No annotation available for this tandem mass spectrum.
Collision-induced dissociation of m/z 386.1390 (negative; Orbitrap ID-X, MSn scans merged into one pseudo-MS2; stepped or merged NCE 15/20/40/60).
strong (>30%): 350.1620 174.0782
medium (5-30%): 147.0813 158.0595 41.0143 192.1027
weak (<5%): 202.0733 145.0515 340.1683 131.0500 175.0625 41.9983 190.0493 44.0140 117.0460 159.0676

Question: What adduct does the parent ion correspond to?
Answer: [M+Cl]-
Question: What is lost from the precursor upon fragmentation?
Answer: ClH (hydrogen chloride) to 350.1620
Question: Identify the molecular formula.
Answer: C19H21N5O2
Question: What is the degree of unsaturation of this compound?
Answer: 12
Question: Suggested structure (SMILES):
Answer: CC(O)(CCc1ccccc1)C(=O)NCc1nc(-c2ccccn2)n[nH]1
